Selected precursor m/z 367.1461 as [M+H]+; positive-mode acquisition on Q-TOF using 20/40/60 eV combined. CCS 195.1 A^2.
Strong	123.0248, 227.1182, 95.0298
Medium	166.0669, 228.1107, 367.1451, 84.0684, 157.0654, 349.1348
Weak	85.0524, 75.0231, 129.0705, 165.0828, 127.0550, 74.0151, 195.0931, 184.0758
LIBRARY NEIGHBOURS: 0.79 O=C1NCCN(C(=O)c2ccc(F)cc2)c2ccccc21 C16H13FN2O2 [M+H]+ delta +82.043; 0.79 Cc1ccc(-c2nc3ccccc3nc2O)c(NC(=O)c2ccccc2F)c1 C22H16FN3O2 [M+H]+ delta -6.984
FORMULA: C21H19FN2O3
FRAGMENTS: 349.1348 C21H18FN2O2+; 227.1182 C14H15N2O+; 166.0669 C9H9FNO+; 123.0248 C7H4FO+; 95.0298 C6H4F+; 85.0524 C4H7NO+; 84.0684 C4H8N2+; 75.0231 C6H3+
RDBE: 13
SMILES: O=C(COc1ccc2ccccc2c1)NCCNC(=O)c1ccc(F)cc1
NAME: N-{2-[(4-fluorophenyl)formamido]ethyl}-2-(naphthalen-2-yloxy)acetamide
